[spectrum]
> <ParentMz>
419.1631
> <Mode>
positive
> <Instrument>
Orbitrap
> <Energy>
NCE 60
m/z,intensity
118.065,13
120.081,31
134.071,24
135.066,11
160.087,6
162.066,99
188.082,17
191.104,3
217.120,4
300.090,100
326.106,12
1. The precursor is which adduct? [M+H]+
2. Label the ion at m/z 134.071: C7H8N3+
3. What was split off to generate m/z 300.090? C8H9N
4. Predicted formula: C24H23ClN4O
5. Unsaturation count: 15
6. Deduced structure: c1cccc(N2CCN(c3ncc4c(n3)CC(c3cccc(Cl)c3)CC4=O)CC2)c1
